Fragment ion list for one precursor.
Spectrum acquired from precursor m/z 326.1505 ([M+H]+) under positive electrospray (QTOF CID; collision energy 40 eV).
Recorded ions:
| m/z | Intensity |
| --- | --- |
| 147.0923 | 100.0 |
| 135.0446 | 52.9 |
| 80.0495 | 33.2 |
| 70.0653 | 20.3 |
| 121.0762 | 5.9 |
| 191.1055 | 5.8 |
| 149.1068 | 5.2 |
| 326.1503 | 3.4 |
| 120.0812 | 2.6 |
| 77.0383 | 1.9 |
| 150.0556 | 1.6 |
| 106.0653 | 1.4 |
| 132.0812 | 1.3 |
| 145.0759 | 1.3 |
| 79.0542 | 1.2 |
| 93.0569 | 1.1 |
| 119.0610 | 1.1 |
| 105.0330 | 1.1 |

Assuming [M+H]+, subtracting the adduct gives 326.1505 - 1.0073 = 325.1432 Da for the neutral.
Accurate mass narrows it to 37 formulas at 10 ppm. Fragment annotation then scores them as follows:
C11H19N9OS -0.3 ppm, 100%
C15H20FN3O4 -1.7 ppm, 100%
C18H19N3O3 +1.8 ppm, 100%
C13H20ClN7O +4.4 ppm, 100%
C12H20N7O2P +5.0 ppm, 100%
Equal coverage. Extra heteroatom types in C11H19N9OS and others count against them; C18H19N3O3 stands (+1.8 ppm, RDBE 11).
Fragment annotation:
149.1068 C9H13N2+, loss of C9H7NO3
147.0923 C9H11N2+, loss of C9H9NO3
135.0446 C8H7O2+, loss of C10H13N3O; methylenedioxybenzyl or methoxybenzoyl
121.0762 C7H9N2+, loss of C11H11NO3
80.0495 C5H6N+, loss of C13H14N2O3
70.0653 C4H8N+, loss of C14H12N2O3; pyrrolinium (proline/pyrrolidine immonium)
Correct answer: O=C(NCc1ccc2c(c1)OCO2)N1CCCC1c1ccncc1 with formula C18H19N3O3
